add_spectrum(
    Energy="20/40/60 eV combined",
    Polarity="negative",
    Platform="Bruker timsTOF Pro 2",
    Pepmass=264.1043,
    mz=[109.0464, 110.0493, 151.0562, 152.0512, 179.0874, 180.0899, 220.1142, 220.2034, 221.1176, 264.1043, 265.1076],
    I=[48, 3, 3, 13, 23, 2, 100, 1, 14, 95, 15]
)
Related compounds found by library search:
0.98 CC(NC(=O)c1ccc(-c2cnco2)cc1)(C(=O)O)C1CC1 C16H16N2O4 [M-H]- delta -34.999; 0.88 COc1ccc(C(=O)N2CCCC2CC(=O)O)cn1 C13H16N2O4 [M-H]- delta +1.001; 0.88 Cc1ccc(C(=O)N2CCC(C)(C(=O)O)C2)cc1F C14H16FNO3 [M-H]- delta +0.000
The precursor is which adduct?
[M-H]-
Candidate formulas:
C14H16FNO3 (+0.6 ppm), C11H21Cl2N3 (+1.2 ppm), C10H15N7S (+2.3 ppm), C11H17F2NO4 (-3.7 ppm), C7H13F2N7O2 (+6.4 ppm); 17 CHNOPSFCl formulas within 10 ppm
Candidate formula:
C14H16FNO3
Major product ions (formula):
220.1142 C13H15FNO-, 152.0512 C8H7FNO-, 109.0464 C7H6F-
What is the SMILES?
Cc1cc(C(=O)NC(C)(C(=O)O)C2CC2)ccc1F
Name:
2-cyclopropyl-2-[(4-fluoro-3-methylphenyl)formamido]propanoic acid
